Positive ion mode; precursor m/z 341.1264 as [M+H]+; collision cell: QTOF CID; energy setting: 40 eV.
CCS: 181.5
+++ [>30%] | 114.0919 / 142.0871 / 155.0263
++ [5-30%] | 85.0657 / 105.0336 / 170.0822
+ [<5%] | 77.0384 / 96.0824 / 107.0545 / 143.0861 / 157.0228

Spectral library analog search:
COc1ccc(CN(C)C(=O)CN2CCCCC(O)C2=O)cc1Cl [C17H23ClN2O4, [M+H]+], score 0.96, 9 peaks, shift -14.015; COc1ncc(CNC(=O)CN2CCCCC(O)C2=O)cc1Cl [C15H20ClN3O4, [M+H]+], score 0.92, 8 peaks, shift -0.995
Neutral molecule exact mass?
340.1190
Empirical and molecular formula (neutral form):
C16H21ClN2O4
What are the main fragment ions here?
170.0822 C8H12NO3+; 155.0263 C8H8ClO+; 142.0871 C7H12NO2+; 114.0919 C6H12NO+; 105.0336 C7H5O+
Structurally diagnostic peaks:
77.0384 = phenyl
Q: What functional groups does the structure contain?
amide; lactam; alcohol; methoxy; benzene ring; aryl chloride
Please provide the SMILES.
COc1ccc(CNC(=O)CN2CCCCC(O)C2=O)cc1Cl
